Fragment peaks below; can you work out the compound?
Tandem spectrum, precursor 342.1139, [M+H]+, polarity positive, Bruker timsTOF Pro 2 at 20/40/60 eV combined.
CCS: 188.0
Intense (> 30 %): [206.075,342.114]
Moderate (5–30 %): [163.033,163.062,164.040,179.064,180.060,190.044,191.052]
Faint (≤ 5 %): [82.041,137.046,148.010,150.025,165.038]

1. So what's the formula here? C15H15N7OS
2. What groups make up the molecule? thiophene; pyrimidine
3. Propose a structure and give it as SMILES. CCc1cc2c(NC(C)c3nnc4c(=O)[nH]ccn34)ncnc2s1
